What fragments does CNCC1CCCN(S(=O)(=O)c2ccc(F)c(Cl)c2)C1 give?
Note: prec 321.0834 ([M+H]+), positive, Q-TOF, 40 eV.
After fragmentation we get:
|m/z (Th)|Abundance|
|:---|:---|
|82.066|10|
|96.082|7|
|97.089|6|
|128.991|49|
|156.997|20|
|192.953|100|
|221.980|3|
|235.995|41|
|290.042|11|
|321.084|5|
